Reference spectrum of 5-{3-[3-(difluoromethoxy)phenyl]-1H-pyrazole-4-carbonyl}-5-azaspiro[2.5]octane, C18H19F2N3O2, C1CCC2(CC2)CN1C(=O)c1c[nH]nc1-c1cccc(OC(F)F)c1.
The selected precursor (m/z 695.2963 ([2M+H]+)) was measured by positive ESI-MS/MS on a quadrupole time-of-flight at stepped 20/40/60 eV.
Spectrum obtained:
strong (>30%): 348.152 [C18H20F2N3O2+]
medium (5-30%): 112.113 [C7H14N+] 280.145
weak (<5%): 110.097 [C7H12N+] 308.139 [C18H18N3O2+] 328.146 [C18H19FN3O2+]
Ion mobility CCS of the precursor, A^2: 247.0
